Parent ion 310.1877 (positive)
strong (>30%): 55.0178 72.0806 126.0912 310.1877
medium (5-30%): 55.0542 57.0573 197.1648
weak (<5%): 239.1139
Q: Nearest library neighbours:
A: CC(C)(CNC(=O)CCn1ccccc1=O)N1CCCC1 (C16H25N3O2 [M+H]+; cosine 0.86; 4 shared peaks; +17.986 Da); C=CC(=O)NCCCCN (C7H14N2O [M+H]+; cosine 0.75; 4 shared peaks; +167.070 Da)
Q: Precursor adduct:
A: [M+H]+
Q: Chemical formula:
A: C14H23N5O3
Q: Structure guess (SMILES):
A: CC(C)(CNC(=O)CCn1cc([N+](=O)[O-])cn1)N1CCCC1
Q: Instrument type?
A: Orbitrap ID-X, MSn scans merged into one pseudo-MS2
Q: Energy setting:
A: stepped or merged NCE 20/30/40/60
